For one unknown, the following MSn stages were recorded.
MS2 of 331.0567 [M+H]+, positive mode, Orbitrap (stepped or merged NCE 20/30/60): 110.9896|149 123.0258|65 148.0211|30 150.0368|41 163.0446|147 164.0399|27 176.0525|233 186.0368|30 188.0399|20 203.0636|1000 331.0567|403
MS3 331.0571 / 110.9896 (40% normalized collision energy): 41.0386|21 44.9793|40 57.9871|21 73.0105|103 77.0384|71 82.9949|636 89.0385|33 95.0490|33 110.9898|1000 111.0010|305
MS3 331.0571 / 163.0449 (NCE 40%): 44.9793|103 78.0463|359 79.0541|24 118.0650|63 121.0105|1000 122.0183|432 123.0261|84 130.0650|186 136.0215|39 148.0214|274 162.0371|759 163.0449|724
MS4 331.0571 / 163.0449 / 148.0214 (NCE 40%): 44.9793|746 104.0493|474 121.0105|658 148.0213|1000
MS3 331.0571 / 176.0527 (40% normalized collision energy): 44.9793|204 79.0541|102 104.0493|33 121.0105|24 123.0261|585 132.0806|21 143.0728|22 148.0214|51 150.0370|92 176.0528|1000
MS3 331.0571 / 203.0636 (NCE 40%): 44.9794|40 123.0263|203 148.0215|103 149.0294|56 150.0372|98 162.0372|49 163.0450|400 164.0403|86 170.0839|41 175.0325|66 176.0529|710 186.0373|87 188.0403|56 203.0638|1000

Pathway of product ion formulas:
C16H15N2O2S2+, minus C11H12N2OS gives C5H3OS+
C16H15N2O2S2+, minus C6H5NO2S gives C10H10NS+
C16H15N2O2S2+, minus C5H4O2S gives C11H11N2S+
formula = C16H14N2O2S2
smiles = Cc1cccc2sc(N3CC(OC(=O)c4ccsc4)C3)nc12
